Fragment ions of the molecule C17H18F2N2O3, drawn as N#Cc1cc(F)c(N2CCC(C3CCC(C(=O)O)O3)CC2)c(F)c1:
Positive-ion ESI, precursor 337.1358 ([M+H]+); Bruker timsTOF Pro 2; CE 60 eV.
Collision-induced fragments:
[(79.0552,8);(91.0555,7);(100.0192,13);(120.0254,26);(127.0297,9);(147.0364,8);(148.0320,13);(155.0369,8);(165.0269,54) C8H3F2N2+;(167.0425,100) C8H5F2N2+;(173.0266,12);(181.0580,13) C9H7F2N2+]
CCS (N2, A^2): 170.0
